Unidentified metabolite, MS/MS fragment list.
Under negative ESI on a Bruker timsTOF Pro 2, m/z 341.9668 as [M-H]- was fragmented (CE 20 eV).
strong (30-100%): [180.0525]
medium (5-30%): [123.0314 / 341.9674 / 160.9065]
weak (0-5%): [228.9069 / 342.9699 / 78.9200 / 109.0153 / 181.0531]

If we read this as [M-H]-, the neutral should be 341.9668 + 1.0073 = 342.9741 Da.
Allowing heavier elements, C10H10BrN5O2S fits at +0.6 ppm (RDBE 8).
Here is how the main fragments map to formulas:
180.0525 C6H6N5O2-, loss of C4H3BrS
160.9065 C4H2BrS-, loss of C6H7N5O2
123.0314 C4H3N4O-, loss of C6H6BrNOS
These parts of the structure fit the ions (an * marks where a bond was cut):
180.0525 *C(=O)Nc1ncn(CC(=O)NC)n1
160.9065 *c1ccc(Br)s1
Candidate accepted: Brc1ccc(C(=O)Nc2ncn(CC(=O)NC)n2)s1, C10H10BrN5O2S.
